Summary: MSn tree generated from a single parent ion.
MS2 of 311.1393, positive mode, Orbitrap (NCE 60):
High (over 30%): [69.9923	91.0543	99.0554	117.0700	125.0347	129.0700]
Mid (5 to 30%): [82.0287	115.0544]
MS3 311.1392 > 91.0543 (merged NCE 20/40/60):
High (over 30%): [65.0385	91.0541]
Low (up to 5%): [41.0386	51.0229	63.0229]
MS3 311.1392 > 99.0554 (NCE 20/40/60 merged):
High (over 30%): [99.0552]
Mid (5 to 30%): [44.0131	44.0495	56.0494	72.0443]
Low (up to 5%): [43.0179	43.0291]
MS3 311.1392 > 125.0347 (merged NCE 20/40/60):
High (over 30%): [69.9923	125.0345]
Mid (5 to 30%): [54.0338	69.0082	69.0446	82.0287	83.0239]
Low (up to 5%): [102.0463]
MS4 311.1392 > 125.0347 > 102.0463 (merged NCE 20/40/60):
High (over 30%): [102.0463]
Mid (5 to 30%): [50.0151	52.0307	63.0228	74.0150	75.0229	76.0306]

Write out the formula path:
C18H19N2O3+ -(C11H12N2O3)-> C7H7+
C18H19N2O3+ -(C14H12O2)-> C4H7N2O+
C18H19N2O3+ -(C13H14O)-> C5H5N2O2+
adduct	[M+H]+
formula	C18H18N2O3
smiles	Cc1cc(N2C(=O)C3CCC(c4ccccc4)CC3C2=O)no1
